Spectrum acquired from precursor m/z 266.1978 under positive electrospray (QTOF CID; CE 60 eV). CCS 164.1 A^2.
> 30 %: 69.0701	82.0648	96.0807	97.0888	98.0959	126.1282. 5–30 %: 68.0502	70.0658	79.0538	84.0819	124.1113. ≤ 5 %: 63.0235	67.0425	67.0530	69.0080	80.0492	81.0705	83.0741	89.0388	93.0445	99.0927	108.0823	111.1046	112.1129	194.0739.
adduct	[M+H]+
formula	C13H23N5O
smiles	c1n[nH]cc1NC(=O)N(C)C1CCN(CC)CC1C
